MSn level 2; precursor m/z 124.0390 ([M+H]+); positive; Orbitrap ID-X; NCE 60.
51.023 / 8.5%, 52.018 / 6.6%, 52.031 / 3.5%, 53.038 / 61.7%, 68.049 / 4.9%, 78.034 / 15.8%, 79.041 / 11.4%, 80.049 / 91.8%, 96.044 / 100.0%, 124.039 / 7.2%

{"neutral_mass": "123.0320", "formula": "C6H5NO2", "neutral_losses": "CO (carbon monoxide) to 96.044, CO2 (carbon dioxide) to 80.049, CH2O2 (formic acid (or H2O + CO)) to 78.034", "class": "Organoheterocyclic compounds > Pyridines and derivatives > Pyridinecarboxylic acids and derivatives", "np_class": "Alkaloids; Nicotinic acid alkaloids", "groups": "carboxylic acid; pyridine", "smiles": "O=C(O)c1cccnc1", "name": "nicotinic acid", "reported_from": "Homo sapiens, Angelica sinensis, Pisum sativum, Euphorbia lancifolia, among others"}
